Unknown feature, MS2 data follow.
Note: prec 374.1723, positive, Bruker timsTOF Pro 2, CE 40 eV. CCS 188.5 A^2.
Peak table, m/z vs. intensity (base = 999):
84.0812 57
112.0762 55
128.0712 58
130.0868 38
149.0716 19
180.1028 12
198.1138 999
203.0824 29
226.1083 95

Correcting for [M+H]+, the parent compound comes out at 374.1723 - 1.0073 = 373.1650 Da.
Formula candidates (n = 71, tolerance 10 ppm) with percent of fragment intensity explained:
C20H19N7O -0.2 ppm, 100%
C17H28NO6P -1.1 ppm, 100%
C12H23N9O3S +1.5 ppm, 100%
C18H28ClNO5 -1.5 ppm, 100%
C19H23N3O5 +3.4 ppm, 100%
Same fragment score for C19H23N3O5 and C20H19N7O; reported formula C19H23N3O5 (error +3.4 ppm, RDBE 10).
Proposed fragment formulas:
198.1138 C10H16NO3+, loss of C9H8N2O2
130.0868 C6H12NO2+, loss of C13H12N2O3
128.0712 C6H10NO2+, loss of C13H14N2O3
112.0762 C6H10NO+, loss of C13H14N2O4
84.0812 C5H10N+, loss of C14H14N2O5; tetrahydropyridinium (piperidine type)
Which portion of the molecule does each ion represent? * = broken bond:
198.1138 *CCCC(=O)N1CCCC(C(=O)O)C1
130.0868 *N1CCCC(C(=O)O)C1
128.0712 *N1CCCC(C(=O)O)C1
84.0812 *C1CCCN(*)C1
In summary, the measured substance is COc1ccc(-c2noc(CCCC(=O)N3CCCC(C(=O)O)C3)n2)cc1, of composition C19H23N3O5.
